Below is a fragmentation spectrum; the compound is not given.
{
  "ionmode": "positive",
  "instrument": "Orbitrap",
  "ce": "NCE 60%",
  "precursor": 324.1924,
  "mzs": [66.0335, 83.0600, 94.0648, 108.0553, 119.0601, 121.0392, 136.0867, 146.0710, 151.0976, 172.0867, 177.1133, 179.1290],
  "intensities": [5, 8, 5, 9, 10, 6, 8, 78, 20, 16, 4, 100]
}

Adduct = [M+H]+
Precursor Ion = C17H22N7+
Fragments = 179.1290 C9H15N4+; 172.0867 C10H10N3+; 151.0976 C7H11N4+; 146.0710 C8H8N3+; 119.0601 C7H7N2+
Formula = C17H21N7
Groups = aniline nitrogen, nitrile, pyridine, piperazine, pyrimidine
Name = 2-{4-[4-(ethylamino)-6-methylpyrimidin-2-yl]piperazin-1-yl}pyridine-4-carbonitrile
Smiles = CCNc1cc(C)nc(N2CCN(c3cc(C#N)ccn3)CC2)n1
